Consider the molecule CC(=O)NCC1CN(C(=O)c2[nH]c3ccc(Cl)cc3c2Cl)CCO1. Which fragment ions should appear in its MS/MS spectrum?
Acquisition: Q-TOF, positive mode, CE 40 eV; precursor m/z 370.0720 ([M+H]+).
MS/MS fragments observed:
100.0764 [27] = C5H10NO+
117.1030 [8] = C5H13N2O+
141.1017 [2] = C7H13N2O+
143.0822 [9] = C6H11N2O2+
156.9615 [5]
159.1137 [22] = C7H15N2O2+
183.9721 [16] = C8H4Cl2N+
185.0929 [2] = C8H13N2O3+
211.9670 [100] = C9H4Cl2NO+
255.0083 [5] = C11H9Cl2N2O+
